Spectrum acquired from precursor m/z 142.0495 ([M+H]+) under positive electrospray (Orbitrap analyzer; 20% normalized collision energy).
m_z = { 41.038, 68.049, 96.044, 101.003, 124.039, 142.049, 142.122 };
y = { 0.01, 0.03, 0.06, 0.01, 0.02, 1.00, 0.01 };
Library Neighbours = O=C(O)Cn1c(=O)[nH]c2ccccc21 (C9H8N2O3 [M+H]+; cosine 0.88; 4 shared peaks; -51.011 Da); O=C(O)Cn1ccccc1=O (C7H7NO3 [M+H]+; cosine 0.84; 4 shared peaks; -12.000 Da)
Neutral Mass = 141.0426
Formula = C6H7NO3
Groups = carboxylic acid
Smiles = CCc1nc(C(=O)O)co1
